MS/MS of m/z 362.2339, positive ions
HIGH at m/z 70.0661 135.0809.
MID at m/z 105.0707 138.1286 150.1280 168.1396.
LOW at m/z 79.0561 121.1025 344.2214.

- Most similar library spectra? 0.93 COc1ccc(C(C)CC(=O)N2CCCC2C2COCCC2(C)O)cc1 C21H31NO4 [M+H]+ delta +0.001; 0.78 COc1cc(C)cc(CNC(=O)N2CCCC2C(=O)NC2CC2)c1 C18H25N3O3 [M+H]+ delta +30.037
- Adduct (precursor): [M+NH4]+
- Candidate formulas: C14H25F5N4 (+0.4 ppm), C19H33FS2 (-2.0 ppm), C19H25FN4O (-3.4 ppm), C19H30F2OS (+4.4 ppm), C18H30ClFN2O (-8.7 ppm); 34 CHNOPSFCl formulas within 10 ppm
- Molecular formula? C19H25FN4O
- Unsaturation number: 9
- Assigned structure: Cc1nc(C)n(CC2CCCN(C(=O)CCc3ccc(F)cc3)C2)n1
- Instrument: Bruker timsTOF Pro 2
- Collision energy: 40 eV
- CCS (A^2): 181.9
